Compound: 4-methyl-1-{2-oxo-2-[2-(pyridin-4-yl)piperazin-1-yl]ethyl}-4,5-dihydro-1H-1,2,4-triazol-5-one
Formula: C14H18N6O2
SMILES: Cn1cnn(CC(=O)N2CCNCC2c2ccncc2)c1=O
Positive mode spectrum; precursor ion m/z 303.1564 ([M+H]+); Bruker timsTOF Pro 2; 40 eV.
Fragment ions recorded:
strong (>30%): 112.051
medium (5-30%): 72.045 80.050 92.050 93.057 99.056 106.066 120.078 121.077 147.092 163.087 183.088
Ion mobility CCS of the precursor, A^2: 169.3
